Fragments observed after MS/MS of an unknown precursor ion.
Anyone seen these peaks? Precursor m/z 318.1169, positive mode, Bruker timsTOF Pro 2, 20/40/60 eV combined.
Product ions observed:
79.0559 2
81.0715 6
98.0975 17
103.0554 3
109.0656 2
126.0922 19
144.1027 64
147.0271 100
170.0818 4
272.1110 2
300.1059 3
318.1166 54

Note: [M+H]+ assumed; M = 318.1169 - 1.0073 = 317.1096 Da.
Even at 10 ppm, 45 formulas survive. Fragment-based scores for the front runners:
C12H14F3N5O2 -1.1 ppm, 100%
C17H19NO3S +3.3 ppm, 100%
C9H15F4N5O3 -4.7 ppm, 100%
C14H17F2NO5 +6.8 ppm, 100%
Fragment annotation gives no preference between C17H19NO3S and C12H14F3N5O2; C17H19NO3S is the formula (+3.3 ppm, RDBE 9).
Annotated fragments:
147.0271 C9H7S+, loss of C8H13NO3
144.1027 C7H14NO2+, loss of C10H6OS
126.0922 C7H12NO+, loss of C10H8O2S
98.0975 C6H12N+, loss of C11H8O3S
81.0715 C6H9+, loss of C11H11NO3S
ID: CC1CCC(C(=O)O)CN1C(=O)Cc1csc2ccccc12  FORMULA: C17H19NO3S
